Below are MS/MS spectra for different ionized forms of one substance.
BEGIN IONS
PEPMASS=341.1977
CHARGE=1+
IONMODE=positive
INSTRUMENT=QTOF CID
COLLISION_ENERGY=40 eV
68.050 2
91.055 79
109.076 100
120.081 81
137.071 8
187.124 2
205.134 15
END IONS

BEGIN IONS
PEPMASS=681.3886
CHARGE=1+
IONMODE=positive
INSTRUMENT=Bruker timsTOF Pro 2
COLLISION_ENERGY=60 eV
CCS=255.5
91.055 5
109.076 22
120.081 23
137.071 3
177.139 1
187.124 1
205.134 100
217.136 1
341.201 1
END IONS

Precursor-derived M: 340.1904 from 341.1977 as [M+H]+, 340.1907 from 681.3886 as [2M+H]+.
1. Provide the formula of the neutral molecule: C19H24N4O2
2. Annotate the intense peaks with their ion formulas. from the [2M+H]+ precursor, 205.134 C12H17N2O+; 120.081 C8H10N+; 109.076 C6H9N2+; 91.055 C7H7+
3. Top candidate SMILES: Cc1n[nH]c(C)c1CC(=O)N(C)C1CCN(Cc2ccccc2)C1=O
